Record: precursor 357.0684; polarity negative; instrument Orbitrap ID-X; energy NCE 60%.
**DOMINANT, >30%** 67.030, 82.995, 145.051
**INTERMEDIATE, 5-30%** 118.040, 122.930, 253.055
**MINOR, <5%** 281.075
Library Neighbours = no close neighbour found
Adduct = [M+Cl]-
Formula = C16H14N6S
Fragments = 253.055 C13H9N4S-, 145.051 C7H5N4-, 82.995 C4H3S-, 67.030 C3H3N2-
Smiles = c1cnc2ncnc(NCC(c3ccsc3)n3cccn3)c2c1
